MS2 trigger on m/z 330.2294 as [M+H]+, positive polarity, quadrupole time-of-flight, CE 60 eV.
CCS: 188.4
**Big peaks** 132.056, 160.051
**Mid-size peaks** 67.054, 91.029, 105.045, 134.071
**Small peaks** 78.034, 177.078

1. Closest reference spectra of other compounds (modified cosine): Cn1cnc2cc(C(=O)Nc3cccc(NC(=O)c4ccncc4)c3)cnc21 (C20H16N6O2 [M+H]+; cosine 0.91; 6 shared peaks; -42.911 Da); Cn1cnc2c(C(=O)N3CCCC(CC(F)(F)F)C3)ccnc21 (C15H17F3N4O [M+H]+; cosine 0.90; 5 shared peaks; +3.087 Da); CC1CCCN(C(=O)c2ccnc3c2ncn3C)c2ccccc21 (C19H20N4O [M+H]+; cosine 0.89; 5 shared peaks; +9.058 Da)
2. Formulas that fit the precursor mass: C18H27N5O (+1.7 ppm), C18H35NS2 (+3.1 ppm), C18H32FNOS (+9.9 ppm); 11 CHNOPSFCl formulas within 10 ppm
3. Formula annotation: C18H27N5O
4. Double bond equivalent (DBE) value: 8
5. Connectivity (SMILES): CN(C)C(CNC(=O)c1cnc2c(c1)ncn2C)C1CCCCC1
